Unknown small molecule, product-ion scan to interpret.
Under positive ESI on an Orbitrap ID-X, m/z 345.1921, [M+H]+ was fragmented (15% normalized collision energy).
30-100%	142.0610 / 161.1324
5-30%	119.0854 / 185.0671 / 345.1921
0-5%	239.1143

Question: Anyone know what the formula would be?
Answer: C18H24N4O3
Question: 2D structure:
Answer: CCc1ccc(C(NC(=O)N2CC3(C2)NC(=O)NC3=O)C(C)C)cc1
